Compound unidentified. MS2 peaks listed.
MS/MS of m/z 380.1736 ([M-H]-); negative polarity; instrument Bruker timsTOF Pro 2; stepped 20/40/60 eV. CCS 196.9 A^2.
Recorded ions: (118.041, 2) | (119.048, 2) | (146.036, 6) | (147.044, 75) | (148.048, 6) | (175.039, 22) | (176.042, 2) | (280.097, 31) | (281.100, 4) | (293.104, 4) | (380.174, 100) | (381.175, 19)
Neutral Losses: C4H9NO (morpholine) to 293.104
Formula: C20H23N5O3
Smiles: Cn1ncc2c(O)c(C(=O)NC(CN3CCOCC3)c3ccccc3)cnc21
Name: 4-hydroxy-1-methyl-N-[2-(morpholin-4-yl)-1-phenylethyl]-1H-pyrazolo[3,4-b]pyridine-5-carboxamide
